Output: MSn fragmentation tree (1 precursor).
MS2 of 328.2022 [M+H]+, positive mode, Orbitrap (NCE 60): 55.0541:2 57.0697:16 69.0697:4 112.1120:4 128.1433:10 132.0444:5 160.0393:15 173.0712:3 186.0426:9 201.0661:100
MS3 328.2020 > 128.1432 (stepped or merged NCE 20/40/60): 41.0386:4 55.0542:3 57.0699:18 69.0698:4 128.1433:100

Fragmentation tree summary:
C19H26N3O2+ -(C11H8N2O2)-> C8H18N+
Formula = C19H25N3O2
Smiles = Cn1ccc2ccc(NC(=O)N3CCC(C(C)(C)C)C3)cc2c1=O
